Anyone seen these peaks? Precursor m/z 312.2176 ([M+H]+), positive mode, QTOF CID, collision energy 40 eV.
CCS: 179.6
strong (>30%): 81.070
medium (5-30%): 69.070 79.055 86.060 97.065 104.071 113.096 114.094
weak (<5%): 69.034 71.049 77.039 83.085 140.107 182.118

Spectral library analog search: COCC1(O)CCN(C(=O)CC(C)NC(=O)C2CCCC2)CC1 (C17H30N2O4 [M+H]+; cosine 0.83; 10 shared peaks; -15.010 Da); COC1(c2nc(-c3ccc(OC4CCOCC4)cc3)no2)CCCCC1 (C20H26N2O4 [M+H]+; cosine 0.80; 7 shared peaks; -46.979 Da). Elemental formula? C17H29NO4. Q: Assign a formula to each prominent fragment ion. 113.096 C7H13O+, 86.060 C4H8NO+, 81.070 C6H9+, 79.055 C6H7+, 69.070 C5H9+. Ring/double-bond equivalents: 4. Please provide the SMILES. COC1CCCC(OC(=O)CC(C)NC(=O)C2CCCC2)C1.
